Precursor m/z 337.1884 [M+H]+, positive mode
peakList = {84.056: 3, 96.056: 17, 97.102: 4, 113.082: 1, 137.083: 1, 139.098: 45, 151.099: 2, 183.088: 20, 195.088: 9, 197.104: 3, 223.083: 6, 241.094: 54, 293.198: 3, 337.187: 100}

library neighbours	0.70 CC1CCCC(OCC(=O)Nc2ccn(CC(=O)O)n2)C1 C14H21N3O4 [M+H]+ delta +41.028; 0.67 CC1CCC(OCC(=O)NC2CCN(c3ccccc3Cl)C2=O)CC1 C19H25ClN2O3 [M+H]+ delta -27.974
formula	C16H24N4O4
fragments	241.094 C9H13N4O4+, 183.088 C7H11N4O2+, 139.098 C6H11N4+
groups	carboxylic acid, amide
smiles	O=C(COC1CCCCC1C)N1Cc2nnc(C)n2CC1C(=O)O
instrument	Bruker timsTOF Pro 2
collision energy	20/40/60 eV combined
ccs	182.0
